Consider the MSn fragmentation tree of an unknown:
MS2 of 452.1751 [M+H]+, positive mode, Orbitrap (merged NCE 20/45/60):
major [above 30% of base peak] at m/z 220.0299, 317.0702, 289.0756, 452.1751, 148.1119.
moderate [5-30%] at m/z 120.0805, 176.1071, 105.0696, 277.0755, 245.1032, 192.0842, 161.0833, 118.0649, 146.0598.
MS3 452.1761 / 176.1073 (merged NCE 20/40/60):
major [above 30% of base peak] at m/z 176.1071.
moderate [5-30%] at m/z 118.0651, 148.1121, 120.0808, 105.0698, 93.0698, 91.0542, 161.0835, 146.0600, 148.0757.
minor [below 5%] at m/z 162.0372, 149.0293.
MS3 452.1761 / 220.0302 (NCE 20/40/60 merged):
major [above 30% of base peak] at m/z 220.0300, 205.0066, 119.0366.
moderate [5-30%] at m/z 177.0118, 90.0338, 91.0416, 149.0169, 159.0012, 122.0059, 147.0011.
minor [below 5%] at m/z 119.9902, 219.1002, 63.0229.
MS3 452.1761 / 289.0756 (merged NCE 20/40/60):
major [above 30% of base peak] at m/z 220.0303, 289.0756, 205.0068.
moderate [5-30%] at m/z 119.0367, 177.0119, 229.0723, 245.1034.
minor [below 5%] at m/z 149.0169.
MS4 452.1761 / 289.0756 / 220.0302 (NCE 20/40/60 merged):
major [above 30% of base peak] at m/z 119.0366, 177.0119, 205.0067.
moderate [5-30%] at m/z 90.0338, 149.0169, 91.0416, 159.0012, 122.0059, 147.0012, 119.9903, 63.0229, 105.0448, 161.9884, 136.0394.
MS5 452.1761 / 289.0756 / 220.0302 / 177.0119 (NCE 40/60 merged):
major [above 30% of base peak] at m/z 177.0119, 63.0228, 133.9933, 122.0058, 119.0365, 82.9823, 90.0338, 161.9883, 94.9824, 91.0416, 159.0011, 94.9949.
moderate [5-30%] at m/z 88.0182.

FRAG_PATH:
C23H26N5O3S+, minus C12H12N4O2S gives C11H14NO+
C23H26N5O3S+, minus C10H13NO gives C13H13N4O2S+
1. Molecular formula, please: C23H25N5O3S
2. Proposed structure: CCN(C(=O)CSc1nc2cc(OC)c(OC)cc2c2nc(C)nn12)c1cccc(C)c1
